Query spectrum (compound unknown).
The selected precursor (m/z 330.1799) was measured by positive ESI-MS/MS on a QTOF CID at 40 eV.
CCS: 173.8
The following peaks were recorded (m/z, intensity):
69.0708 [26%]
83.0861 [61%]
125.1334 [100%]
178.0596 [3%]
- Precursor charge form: [M+H]+
- Exact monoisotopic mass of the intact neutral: 329.1715
- Proposed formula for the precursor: C16H23F3N3O+
- Note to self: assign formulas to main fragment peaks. 125.1334 C9H17+; 83.0861 C6H11+; 69.0708 C5H9+
- Which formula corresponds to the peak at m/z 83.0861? C6H11+
- How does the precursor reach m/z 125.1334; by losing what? C7H6F3N3O
- Identify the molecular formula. C16H22F3N3O
- How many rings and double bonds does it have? 6
- What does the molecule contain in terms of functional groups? amide; pyrimidine; trifluoromethyl
- Structure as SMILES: CC1CCC(C)(C(=O)NCc2nccc(C(F)(F)F)n2)C1(C)C
- Chemical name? (1R,3S)-1,2,2,3-tetramethyl-N-{[4-(trifluoromethyl)pyrimidin-2-yl]methyl}cyclopentane-1-carboxamide
